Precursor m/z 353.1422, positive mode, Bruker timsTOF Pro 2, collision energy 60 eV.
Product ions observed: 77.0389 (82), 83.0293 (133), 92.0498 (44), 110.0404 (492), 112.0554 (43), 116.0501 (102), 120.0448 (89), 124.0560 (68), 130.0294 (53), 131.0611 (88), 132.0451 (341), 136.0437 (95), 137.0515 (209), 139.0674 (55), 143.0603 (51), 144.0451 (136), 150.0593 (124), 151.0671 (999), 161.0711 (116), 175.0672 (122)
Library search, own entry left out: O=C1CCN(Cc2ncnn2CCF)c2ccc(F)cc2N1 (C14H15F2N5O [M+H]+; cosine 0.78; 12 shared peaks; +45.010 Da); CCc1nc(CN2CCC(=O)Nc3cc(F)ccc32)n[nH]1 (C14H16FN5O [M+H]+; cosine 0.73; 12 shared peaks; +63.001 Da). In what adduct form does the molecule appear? [M+H]+. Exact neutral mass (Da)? 352.1336. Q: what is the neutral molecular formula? C19H17FN4O2. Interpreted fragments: 151.0671 C8H8FN2+, 137.0515 C7H6FN2+, 110.0404 C6H5FN+. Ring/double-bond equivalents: 13. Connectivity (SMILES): Cn1c(CN2CCC(=O)Nc3cc(F)ccc32)nc2ccccc2c1=O.
